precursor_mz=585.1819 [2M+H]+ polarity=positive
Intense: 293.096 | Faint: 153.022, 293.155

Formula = C14H16N2O3S
Instrument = Bruker timsTOF Pro 2
Collision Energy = 40 eV
Ccs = 262.2
